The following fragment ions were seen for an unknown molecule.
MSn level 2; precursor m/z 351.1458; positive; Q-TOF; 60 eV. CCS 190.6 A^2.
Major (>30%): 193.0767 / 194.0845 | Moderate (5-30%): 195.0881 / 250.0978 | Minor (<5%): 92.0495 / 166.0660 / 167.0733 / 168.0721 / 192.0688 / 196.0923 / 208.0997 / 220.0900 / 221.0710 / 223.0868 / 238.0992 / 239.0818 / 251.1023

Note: [M+H]+ assumed; M = 351.1458 - 1.0073 = 350.1385 Da.
Within 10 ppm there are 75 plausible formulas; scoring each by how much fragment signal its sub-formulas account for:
C10H20FN8O3P +1.5 ppm, 100%
C19H18N4O3 +1.8 ppm, 97%
C11H22N6O5S +3.7 ppm, 98%
Tie-break: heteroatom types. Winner C19H18N4O3 (+1.8 ppm, RDBE 13); runner-up C10H20FN8O3P needs more element kinds.
Major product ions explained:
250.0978 C15H12N3O+, loss of C4H7NO2
194.0845 C13H10N2+, loss of C6H9N2O3
193.0767 C13H9N2+, loss of C6H10N2O3
192.0688 C13H8N2+, loss of C6H11N2O3
Fragment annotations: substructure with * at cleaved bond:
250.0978 *CN(*)C(=O)c1ccc(-n2cnc3ccccc32)cc1
194.0845 *c1ccc(-n2cnc3ccccc32)cc1
193.0767 *c1ccc(-n2cnc3ccccc32)cc1
192.0688 *c1ccc(-n2cnc3ccccc32)cc1
We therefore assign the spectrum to NC(=O)C1COCCN1C(=O)c1ccc(-n2cnc3ccccc32)cc1, a compound of formula C19H18N4O3.
